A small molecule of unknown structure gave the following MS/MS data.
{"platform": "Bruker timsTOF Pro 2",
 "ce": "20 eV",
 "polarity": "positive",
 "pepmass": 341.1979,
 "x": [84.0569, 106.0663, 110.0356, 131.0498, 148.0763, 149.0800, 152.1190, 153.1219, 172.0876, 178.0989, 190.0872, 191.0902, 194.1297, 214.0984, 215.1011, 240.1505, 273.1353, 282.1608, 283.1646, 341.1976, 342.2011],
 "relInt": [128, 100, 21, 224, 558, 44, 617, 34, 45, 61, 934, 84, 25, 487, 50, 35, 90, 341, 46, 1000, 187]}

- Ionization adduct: [M+H]+
- Determine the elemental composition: C19H24N4O2
- Resolved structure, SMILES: CC(=O)NC(CC(=O)Nc1ccnn1C1CCCC1)c1ccccc1
